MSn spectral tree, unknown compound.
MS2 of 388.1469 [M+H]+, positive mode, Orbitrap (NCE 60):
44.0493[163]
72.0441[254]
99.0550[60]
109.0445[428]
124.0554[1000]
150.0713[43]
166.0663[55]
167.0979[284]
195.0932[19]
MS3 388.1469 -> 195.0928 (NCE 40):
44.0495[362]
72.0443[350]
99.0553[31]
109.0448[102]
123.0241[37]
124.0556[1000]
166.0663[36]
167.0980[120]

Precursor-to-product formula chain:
C20H20F2N3O3+ -(C10H8FNO2)-> C10H12FN2O+
Question: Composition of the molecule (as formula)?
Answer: C20H19F2N3O3
Question: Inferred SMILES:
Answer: O=C(Cc1cccc(F)c1)NCC(=O)N1CCNC(=O)C1c1ccccc1F
